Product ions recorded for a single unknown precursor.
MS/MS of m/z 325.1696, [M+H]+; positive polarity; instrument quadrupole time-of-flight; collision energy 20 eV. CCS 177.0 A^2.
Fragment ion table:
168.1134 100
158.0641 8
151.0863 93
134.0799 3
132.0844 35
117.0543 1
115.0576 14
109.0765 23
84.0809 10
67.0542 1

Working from [M+H]+: M = 325.1696 - 1.0073 = 324.1623 Da.
Even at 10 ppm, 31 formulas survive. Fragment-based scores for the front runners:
C15H24N4O2S +1.0 ppm, 100%
C10H19F3N8O -3.3 ppm, 82%
C17H22F2N2O2 -8.1 ppm, 82%
m/z 132.0844 fits C15H24N4O2S (as C6H14NS+) and rules out C10H19F3N8O.
Chosen: C15H24N4O2S. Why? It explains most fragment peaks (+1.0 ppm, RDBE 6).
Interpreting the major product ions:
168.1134 C8H14N3O+, loss of C7H11NOS
151.0863 C8H11N2O+, loss of C7H14N2OS
132.0844 C6H14NS+, loss of C9H11N3O2
115.0576 C6H11S+, loss of C9H14N4O2
109.0765 C6H9N2+, loss of C9H16N2O2S
Bond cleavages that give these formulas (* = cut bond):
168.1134 *NC1(c2noc(C)n2)CCCC1
151.0863 *C1(c2noc(C)n2)CCCC1
132.0844 *NC1CCCC1SC
115.0576 *C1CCCC1SC
Everything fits 1-[1-(5-methyl-1,2,4-oxadiazol-3-yl)cyclopentyl]-3-[2-(methylsulfanyl)cyclopentyl]urea, C15H24N4O2S, SMILES CSC1CCCC1NC(=O)NC1(c2noc(C)n2)CCCC1.
